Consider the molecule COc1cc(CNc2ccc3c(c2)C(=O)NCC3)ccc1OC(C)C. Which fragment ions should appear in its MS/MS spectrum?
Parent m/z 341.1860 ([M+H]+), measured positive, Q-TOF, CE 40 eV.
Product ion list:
175.0875 31
163.0877 14
137.0606 100
132.0819 3
122.0372 8
120.0817 17
94.0422 3
CCS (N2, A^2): 183.9
